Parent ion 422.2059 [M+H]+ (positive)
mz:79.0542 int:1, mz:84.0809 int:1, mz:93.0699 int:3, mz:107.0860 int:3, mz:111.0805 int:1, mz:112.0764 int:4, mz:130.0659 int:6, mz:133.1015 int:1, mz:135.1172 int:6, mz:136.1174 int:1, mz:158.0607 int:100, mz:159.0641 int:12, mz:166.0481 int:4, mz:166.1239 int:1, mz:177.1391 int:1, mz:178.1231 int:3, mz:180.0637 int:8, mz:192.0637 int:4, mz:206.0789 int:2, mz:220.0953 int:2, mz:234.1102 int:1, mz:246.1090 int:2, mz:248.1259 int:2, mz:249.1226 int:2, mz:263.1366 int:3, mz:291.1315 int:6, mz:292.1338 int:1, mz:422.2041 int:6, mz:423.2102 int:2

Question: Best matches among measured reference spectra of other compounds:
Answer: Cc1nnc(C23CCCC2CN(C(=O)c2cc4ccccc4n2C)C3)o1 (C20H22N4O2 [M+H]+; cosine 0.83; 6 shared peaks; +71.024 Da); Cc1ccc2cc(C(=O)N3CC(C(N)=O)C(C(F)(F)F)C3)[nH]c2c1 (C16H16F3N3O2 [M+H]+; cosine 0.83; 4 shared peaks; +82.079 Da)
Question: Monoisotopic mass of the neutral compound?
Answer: 421.1977
Question: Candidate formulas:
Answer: C19H28ClN7O2 (-1.6 ppm), C22H26F3N3O2 (+2.2 ppm), C16H31ClF3N3O4 (+7.4 ppm); 111 CHNOPSFCl formulas within 10 ppm
Question: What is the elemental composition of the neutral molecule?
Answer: C22H26F3N3O2
Question: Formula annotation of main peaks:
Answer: 291.1315 C13H18F3N2O2+, 192.0637 C8H9F3NO+, 180.0637 C7H9F3NO+, 166.0481 C6H7F3NO+, 135.1172 C10H15+, 130.0659 C6H9FNO+, 112.0764 C6H10NO+
Question: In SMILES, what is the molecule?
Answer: C1C(C2CCN(C(=O)c3ccc4c(ccn4C)c3)CC2)CCCN1C(=O)C(F)(F)F
Question: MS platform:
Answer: Bruker timsTOF Pro 2
Question: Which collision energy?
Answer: 40 eV
Question: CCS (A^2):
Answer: 199.1
